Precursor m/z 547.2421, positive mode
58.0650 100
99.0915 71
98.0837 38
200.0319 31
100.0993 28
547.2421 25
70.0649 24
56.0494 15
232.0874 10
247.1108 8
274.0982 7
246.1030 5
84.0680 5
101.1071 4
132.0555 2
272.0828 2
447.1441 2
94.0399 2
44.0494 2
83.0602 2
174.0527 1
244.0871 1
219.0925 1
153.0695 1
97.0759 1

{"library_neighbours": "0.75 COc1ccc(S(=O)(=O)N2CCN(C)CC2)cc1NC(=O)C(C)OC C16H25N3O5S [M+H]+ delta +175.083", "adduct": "[M+H]+", "neutral_mass": "546.2355", "formula": "C30H29F3N6O", "fragments": "99.0915 C5H11N2+, 98.0837 C5H10N2+, 58.0650 C3H8N+", "rdbe": "18", "groups": "amide; tertiary amine; benzene ring; piperazine; pyrazole; pyrimidine; trifluoromethyl", "smiles": "CCc1ccc(C(=O)Nc2cc(CN3CCN(C)CC3)cc(C(F)(F)F)c2)cc1C#Cc1cnc2ccnn2c1", "instrument": "Orbitrap ID-X", "collision_energy": "NCE 20/45/60 merged"}
